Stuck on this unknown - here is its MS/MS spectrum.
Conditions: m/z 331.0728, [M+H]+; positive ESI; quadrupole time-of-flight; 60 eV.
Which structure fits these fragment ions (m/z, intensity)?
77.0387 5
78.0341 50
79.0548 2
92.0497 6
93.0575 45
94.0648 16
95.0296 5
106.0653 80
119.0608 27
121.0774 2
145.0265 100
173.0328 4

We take [M+H]+, so the intact neutral weighs 331.0728 - 1.0073 = 330.0655 Da.
99 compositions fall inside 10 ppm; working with C14H13F3N2O2S (+1.6 ppm; RDBE 8).
My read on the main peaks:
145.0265 C7H4F3+, loss of C7H10N2O2S
119.0608 C7H7N2+, loss of C7H7F3O2S
106.0653 C7H8N+, loss of C7H6F3NO2S
94.0648 C6H8N+, loss of C8H6F3NO2S
93.0575 C6H7N+, loss of C8H7F3NO2S
92.0497 C6H6N+, loss of C8H8F3NO2S
78.0341 C5H4N+, loss of C9H10F3NO2S
77.0387 C6H5+, loss of C8H9F3N2O2S; phenyl
Solution: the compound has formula C14H13F3N2O2S and SMILES O=S(=O)(NCCc1ccccn1)c1ccc(C(F)(F)F)cc1.
